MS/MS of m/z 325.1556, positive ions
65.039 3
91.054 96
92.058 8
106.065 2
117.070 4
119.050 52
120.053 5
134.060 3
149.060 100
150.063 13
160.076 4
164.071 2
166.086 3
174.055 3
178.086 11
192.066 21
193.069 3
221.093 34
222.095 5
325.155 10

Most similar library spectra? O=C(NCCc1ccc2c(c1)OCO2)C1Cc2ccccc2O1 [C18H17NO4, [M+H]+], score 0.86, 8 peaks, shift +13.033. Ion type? [M+H]+. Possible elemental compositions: C17H25O4P (-2.2 ppm), C19H20N2O3 (+2.9 ppm), C19H20F4 (-5.5 ppm); 42 CHNOPSFCl formulas within 10 ppm. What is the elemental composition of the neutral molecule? C19H20N2O3. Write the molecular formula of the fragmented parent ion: C19H21N2O3+. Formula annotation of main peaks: 149.060 C9H9O2+; 119.050 C8H7O+; 91.054 C7H7+. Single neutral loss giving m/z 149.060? C10H12N2O. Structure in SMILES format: O=C(NCCc1ccc2c(c1)OCO2)N1CCC1c1ccccc1. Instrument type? Bruker timsTOF Pro 2. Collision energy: stepped 20/40/60 eV. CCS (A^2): 172.6.
